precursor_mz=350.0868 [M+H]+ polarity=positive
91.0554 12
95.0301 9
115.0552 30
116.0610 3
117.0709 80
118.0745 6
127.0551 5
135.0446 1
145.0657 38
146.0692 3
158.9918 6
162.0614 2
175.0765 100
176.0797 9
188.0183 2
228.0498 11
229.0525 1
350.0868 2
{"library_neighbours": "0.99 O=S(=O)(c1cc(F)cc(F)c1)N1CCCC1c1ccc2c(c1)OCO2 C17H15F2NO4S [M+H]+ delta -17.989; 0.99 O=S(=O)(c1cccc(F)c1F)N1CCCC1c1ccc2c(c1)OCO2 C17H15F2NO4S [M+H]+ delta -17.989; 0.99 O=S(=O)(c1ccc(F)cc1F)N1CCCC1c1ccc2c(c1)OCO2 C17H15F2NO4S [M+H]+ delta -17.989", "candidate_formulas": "C11H20N5O2PS2 (-0.2 ppm), C12H19F4NO2S2 (+0.5 ppm), C7H12ClF4N9O (+1.7 ppm), C11H15F4NO7 (+3.0 ppm), C17H16FNO4S (+3.2 ppm); 99 CHNOPSFCl formulas within 10 ppm", "formula": "C17H16FNO4S", "precursor_ion": "C17H17FNO4S+", "smiles": "O=S(=O)(c1ccc(F)cc1)N1CCCC1c1ccc2c(c1)OCO2", "name": "2-(1,3-dioxaindan-5-yl)-1-(4-fluorobenzenesulfonyl)pyrrolidine", "instrument": "Bruker timsTOF Pro 2", "collision_energy": "stepped 20/40/60 eV", "ccs": "169.0"}
